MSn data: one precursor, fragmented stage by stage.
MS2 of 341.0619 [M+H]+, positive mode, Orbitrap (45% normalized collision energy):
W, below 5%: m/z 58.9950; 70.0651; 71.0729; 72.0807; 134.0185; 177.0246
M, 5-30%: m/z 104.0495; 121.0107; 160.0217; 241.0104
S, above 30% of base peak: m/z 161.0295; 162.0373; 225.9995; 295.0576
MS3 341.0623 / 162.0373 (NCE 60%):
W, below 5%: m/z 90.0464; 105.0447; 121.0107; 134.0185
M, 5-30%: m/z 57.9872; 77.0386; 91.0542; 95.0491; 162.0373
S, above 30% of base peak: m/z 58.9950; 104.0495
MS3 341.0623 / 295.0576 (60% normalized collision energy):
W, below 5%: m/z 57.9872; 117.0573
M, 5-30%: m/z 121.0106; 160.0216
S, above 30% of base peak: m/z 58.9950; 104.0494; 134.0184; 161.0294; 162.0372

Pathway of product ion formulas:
C14H17N2O4S2+, minus C5H9NO4S gives C9H8NS+
C14H17N2O4S2+, minus CH2O2 gives C13H15N2O2S2+
Question: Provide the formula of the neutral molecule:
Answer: C14H16N2O4S2
Question: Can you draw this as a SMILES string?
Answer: CC(C)C(NS(=O)(=O)c1cnc(-c2ccccc2)s1)C(=O)O
